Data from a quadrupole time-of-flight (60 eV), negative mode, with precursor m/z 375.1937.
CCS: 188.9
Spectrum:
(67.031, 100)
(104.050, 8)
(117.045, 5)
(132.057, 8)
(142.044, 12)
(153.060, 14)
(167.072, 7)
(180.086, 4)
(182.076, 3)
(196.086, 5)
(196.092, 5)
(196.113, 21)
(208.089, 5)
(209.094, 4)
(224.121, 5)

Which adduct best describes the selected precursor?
[M-H]-
How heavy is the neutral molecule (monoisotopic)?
376.2012
Precursor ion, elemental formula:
C21H23N6O-
Assign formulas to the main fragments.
196.086 C12H10N3-, 132.057 C7H6N3-, 67.031 C3H3N2-
What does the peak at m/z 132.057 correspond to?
C7H6N3-
Fragment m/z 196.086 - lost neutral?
C9H13N3O
What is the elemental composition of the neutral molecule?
C21H24N6O
Total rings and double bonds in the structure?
13
Structural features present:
amide; benzene ring; pyrazole; pyrimidine
Annotated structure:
Cc1nc2c3ccccc3nn2c(C)c1CCC(=O)NC(C)Cn1cccn1
